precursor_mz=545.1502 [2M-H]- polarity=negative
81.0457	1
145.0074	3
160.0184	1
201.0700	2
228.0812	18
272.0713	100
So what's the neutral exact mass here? 273.0783. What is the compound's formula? C10H15N3O4S. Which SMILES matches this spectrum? Cn1cc(S(=O)(=O)N2CCC(C(=O)O)CC2)cn1. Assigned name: 1-[(1-methyl-1H-pyrazol-4-yl)sulfonyl]piperidine-4-carboxylic acid. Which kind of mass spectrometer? Bruker timsTOF Pro 2. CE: 40 eV. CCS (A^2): 213.9.
